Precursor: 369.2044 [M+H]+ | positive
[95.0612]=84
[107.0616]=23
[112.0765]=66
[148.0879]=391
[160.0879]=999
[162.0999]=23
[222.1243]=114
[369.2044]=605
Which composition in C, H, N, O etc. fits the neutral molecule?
C19H24N6O2
Formula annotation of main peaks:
222.1243 C11H16N3O2+; 160.0879 C9H10N3+; 148.0879 C8H10N3+; 112.0765 C6H10NO+; 95.0612 C5H7N2+
Total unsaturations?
11
Annotated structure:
Cc1cc(C)n2c(CN3CCOC(C)C3c3nc(C4CC4)no3)cnc2n1
Instrument:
Bruker timsTOF Pro 2
Collision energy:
20/40/60 eV combined
CCS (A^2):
178.9
